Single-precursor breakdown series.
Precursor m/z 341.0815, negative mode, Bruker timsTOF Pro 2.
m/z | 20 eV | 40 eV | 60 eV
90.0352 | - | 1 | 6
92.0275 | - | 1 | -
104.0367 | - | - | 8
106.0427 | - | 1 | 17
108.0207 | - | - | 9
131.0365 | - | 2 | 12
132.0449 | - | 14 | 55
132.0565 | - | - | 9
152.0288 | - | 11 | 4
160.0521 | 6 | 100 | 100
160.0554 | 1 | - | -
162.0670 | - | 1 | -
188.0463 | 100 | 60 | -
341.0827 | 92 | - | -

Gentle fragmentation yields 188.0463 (C9H6N3O2-) as the main ion, while stronger fragmentation makes 160.0521 (C8H6N3O-) the main ion.
1. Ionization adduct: [M-H]-
2. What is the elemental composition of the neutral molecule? C17H15ClN4O2
3. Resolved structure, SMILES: Cc1[nH]c2ccnn2c(=O)c1CC(=O)N1CCc2ccc(Cl)cc21
